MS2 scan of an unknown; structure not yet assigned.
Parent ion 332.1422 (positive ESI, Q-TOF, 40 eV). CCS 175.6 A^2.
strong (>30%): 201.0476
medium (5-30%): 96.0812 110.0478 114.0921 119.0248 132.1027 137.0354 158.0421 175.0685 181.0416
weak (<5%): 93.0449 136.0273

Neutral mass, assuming [M+H]+: 332.1422 - 1.0073 = 331.1349 Da.
10 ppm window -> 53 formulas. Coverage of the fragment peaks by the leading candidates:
C15H23FNO4P +0.2 ppm, 96%
C14H19F2N3O4 +1.7 ppm, 100%
C11H20F3N3O5 -1.8 ppm, 95%
C18H22NO3P +3.6 ppm, 96%
C17H18FN3O3 +5.1 ppm, 96%
No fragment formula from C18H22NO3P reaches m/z 158.0421, yet C14H19F2N3O4 explains it as C7H6F2NO+.
Highest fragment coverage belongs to C14H19F2N3O4, which deviates by +1.7 ppm and has RDBE 6.
My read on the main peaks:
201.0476 C8H7F2N2O2+, loss of C6H13NO2
175.0685 C7H9F2N2O+, loss of C7H11NO3
158.0421 C7H6F2NO+, loss of C7H14N2O3
132.1027 C6H14NO2+, loss of C8H6F2N2O2
114.0921 C6H12NO+, loss of C8H8F2N2O3
110.0478 C5H6N2O+, loss of C9H14F2NO3
96.0812 C6H10N+, loss of C8H10F2N2O4
93.0449 C5H5N2+, loss of C9H15F2NO4
Structural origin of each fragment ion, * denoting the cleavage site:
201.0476 *C(=O)Nc1cccc(OCC(F)F)n1
175.0685 *Nc1cccc(OCC(F)F)n1
158.0421 *c1cccc(OCC(F)F)n1
132.1027 *N1CC(CO)CC1CO
What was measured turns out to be O=C(Nc1cccc(OCC(F)F)n1)N1CC(CO)CC1CO, i.e. C14H19F2N3O4.
